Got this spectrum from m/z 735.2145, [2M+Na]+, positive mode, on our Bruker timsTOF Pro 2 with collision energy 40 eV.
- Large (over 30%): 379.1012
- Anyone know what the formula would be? C17H16N4O5
- Index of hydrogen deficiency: 12
